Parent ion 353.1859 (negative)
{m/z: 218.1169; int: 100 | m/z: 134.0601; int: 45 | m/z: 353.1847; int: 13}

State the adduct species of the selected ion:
[M-H]-
What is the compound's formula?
C21H26N2O3
Assigned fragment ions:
218.1169 C13H16NO2-; 134.0601 C8H8NO-
Please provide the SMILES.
COCCCNC(=O)C(Cc1ccccc1)NC(=O)c1ccc(C)cc1
Instrument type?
Orbitrap ID-X
Which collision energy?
20% (normalized)
